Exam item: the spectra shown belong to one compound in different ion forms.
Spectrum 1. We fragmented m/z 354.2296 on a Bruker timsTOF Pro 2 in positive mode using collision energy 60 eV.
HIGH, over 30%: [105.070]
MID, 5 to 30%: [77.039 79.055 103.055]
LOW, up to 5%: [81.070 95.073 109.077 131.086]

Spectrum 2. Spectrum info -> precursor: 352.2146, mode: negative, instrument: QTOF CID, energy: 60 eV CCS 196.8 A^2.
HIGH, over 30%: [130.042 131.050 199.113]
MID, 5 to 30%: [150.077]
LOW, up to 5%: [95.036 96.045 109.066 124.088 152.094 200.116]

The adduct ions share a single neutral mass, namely 353.2223 from 354.2296 as [M+H]+, 353.2219 from 352.2146 as [M-H]-.
Composition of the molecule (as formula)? C20H27N5O
Main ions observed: from the [M+H]+ precursor, 105.070 C8H9+; 103.055 C8H7+; 79.055 C6H7+; 77.039 C6H5+
Structure, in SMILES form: Cc1ccccc1C(C(=O)N1CCC(c2nn[nH]n2)CC1)C1CCCC1
